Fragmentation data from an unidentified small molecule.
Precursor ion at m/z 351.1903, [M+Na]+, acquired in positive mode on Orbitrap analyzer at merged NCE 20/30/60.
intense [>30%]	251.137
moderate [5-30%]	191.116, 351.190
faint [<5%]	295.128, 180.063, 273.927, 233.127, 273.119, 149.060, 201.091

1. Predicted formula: C16H28N2O5
2. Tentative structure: CC(C)(C)OC(=O)NC(CCC)C(OC(C)=O)C(=O)NC1CC1
